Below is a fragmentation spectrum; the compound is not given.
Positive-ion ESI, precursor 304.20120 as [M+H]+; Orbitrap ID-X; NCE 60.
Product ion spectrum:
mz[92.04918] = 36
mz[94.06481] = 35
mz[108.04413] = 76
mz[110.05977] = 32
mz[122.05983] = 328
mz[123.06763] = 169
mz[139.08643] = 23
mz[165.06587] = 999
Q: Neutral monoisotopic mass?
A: 303.1947
Q: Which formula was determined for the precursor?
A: C17H26N3O2+
Q: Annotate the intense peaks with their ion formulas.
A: 165.06587 C8H9N2O2+; 123.06763 C7H9NO+; 122.05983 C7H8NO+; 110.05977 C6H8NO+; 108.04413 C6H6NO+; 94.06481 C6H8N+; 92.04918 C6H6N+
Q: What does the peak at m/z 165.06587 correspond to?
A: C8H9N2O2+
Q: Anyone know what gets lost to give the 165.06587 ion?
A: C9H17N
Q: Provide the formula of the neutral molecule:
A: C17H25N3O2
Q: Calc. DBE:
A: 7
Q: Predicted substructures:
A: methoxy; urea; pyridine
Q: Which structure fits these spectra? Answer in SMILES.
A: COc1ccncc1CNC(=O)NC1CC1C1CCCCC1
